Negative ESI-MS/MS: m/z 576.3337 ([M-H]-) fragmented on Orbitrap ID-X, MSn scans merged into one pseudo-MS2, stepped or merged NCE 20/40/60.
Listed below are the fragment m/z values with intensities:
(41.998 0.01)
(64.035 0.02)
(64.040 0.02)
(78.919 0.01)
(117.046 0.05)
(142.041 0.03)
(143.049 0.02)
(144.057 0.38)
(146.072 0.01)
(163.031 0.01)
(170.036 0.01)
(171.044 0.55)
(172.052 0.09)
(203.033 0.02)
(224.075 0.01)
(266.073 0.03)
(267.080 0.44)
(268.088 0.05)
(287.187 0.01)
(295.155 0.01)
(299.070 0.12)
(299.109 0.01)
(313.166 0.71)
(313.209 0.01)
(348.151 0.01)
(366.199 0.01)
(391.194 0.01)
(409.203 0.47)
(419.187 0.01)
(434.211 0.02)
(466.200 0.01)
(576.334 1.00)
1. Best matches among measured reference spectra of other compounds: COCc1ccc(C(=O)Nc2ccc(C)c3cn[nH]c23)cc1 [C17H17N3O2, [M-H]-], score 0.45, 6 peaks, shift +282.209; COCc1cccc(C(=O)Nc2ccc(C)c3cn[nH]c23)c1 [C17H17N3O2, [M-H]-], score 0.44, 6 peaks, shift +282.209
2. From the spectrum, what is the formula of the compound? C33H44FN5O3
3. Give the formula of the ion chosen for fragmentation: C33H43FN5O3-
4. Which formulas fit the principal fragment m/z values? 409.203 C26H25N4O-; 313.166 C17H21N4O2-
5. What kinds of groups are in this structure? amide, alcohol, tertiary amine, benzene ring, piperidine, imidazole, aryl fluoride
6. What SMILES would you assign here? CC(C)NC(=O)C1CCC(n2c(NC(=O)c3ccc(F)cc3)nc3ccc(CN4CCC(C(C)(C)O)CC4)cc32)CC1
7. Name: Belizatinib
